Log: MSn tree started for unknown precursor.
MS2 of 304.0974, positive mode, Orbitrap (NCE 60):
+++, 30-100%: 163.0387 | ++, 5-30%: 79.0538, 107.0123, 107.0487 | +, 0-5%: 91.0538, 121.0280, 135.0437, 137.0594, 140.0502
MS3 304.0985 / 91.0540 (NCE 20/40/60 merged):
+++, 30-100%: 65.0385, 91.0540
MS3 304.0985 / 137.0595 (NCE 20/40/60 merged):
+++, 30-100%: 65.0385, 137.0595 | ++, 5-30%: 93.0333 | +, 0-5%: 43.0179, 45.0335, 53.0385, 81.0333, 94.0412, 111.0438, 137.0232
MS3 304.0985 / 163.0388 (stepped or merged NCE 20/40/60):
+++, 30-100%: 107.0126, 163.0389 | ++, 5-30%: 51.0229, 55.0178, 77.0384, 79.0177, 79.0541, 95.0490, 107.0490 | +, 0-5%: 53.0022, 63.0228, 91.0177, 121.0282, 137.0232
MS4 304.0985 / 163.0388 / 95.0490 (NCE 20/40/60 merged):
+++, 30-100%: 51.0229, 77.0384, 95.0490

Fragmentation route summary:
C16H15FNO4+, minus C9H8FNO4 gives C7H7+
C16H15FNO4+, minus C8H6FNO2 gives C8H9O2+
C16H15FNO4+, minus C7H8FNO gives C9H7O3+, minus C3O2 gives C6H7O+
Precursor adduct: [M+H]+
Suggest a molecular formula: C16H14FNO4
SMILES: COc1cc(NC(=O)c2cccc3c2OCCO3)ccc1F
